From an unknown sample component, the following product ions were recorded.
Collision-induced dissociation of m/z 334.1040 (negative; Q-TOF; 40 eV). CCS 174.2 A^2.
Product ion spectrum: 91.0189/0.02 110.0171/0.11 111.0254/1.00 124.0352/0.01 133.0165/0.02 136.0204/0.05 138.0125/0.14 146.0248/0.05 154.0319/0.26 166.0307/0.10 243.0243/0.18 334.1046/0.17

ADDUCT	[M-H]-
NEUTRAL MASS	335.1104
FRAGMENTS	243.0243 C12H7N2O2S-; 166.0307 C8H5FNO2-; 154.0319 C7H5FNO2-; 146.0248 C8H4NO2-; 138.0125 C5H4N3S-; 136.0204 C7H3FNO-; 111.0254 C6H4FO-
FORMULA	C16H18FN3O2S
SMILES	O=C(NCCc1csc(N2CCCC2)n1)c1ccc(O)cc1F
NAME	2-fluoro-4-hydroxy-N-{2-[2-(pyrrolidin-1-yl)-1,3-thiazol-4-yl]ethyl}benzamide
